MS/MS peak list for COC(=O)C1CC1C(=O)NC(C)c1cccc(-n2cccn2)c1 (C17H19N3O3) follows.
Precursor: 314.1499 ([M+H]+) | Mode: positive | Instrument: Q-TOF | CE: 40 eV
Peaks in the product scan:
103.054 <7> [C8H7+] 117.070 <6> 130.066 <12> [C9H8N+] 144.081 <22> [C10H10N+] 154.066 <5> [C11H8N+] 156.069 <16> [C10H8N2+] 171.092 <100> [C11H11N2+]
CCS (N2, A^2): 168.2
